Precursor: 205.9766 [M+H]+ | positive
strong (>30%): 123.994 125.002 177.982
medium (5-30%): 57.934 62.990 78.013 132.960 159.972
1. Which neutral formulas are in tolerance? C6H5ClNO3P (-1.1 ppm), C5HClFN3O3 (+1.4 ppm), C7H5Cl2NO2 (-2.0 ppm)
2. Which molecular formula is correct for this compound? C7H5Cl2NO2
3. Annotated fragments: 177.982 C6H6Cl2NO+; 159.972 C6H4Cl2N+; 125.002 C6H4ClN+; 123.994 C6H3ClN+
4. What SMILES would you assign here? c1(Cl)cnc(CC(=O)O)c(Cl)c1
5. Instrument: Orbitrap ID-X
6. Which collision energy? NCE 60
